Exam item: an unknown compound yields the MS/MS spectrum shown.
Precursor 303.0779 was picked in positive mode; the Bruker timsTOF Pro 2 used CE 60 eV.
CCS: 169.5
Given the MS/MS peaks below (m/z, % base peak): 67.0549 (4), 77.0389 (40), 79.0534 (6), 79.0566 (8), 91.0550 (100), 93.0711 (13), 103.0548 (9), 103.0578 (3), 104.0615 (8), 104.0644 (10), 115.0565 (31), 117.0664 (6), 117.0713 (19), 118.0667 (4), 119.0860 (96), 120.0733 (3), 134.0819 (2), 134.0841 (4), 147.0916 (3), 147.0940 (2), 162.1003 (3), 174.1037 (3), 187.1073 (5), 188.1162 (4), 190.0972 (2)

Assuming [M+Na]+, what neutral mass results? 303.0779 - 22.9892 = 280.0887 Da.
Accurate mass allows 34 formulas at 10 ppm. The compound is C13H16N2O3S (+1.8 ppm, 7 rings plus double bonds).
Given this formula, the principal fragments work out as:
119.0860 C9H11+, loss of C4H5N2NaO3S
117.0713 C9H9+, loss of C4H7N2NaO3S
93.0711 C7H9+, loss of C6H7N2NaO3S
91.0550 C7H7+, loss of C6H9N2NaO3S; benzyl/tropylium
77.0389 C6H5+, loss of C7H11N2NaO3S; phenyl
Cleavage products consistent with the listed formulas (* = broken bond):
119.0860 *Cc1cc(C)ccc1C
117.0713 *Cc1cc(C)ccc1C
The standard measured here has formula C13H16N2O3S and structure Cc1ccc(C)c(CS(=O)(=O)Cc2nnc(C)o2)c1.
